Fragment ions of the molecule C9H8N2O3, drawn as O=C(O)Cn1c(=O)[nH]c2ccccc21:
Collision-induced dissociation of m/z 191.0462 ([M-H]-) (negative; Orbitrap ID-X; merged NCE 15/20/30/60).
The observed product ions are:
MZ | Relative | ion
---: | ---: | ---:
147.056 | 1.000 | C8H7N2O-
132.032 | 0.694 | C7H4N2O-
191.046 | 0.111 | C9H7N2O3-
117.045 | 0.056 | C7H5N2-
104.038 | 0.028 | C6H4N2-
